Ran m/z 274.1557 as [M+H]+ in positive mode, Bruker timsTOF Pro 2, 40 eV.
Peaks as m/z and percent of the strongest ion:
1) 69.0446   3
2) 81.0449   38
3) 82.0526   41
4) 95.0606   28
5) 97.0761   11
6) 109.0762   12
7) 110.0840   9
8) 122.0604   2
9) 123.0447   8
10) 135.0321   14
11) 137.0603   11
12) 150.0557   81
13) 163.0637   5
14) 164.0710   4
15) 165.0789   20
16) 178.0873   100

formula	C15H19N3O2
smiles	CCn1nccc1CN1CCOc2ccc(OC)cc21
